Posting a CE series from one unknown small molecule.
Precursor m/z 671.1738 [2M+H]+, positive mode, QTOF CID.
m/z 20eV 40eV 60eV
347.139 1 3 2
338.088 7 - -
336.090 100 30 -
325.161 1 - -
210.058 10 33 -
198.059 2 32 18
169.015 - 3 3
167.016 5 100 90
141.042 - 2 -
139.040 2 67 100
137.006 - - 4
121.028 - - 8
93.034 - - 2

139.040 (C7H7O3+) becomes the base peak at high energy, while 336.090 (C16H18NO5S+) holds that role at low energy.
Fragments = 336.090 C16H18NO5S+; 210.058 C10H12NO2S+; 198.059 C9H12NO2S+; 167.016 C8H7O2S+; 139.040 C7H7O3+
Formula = C16H17NO5S
Smiles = Cc1oc(CN(C)C(=O)c2cc3c(s2)CCOC3)cc1C(=O)O
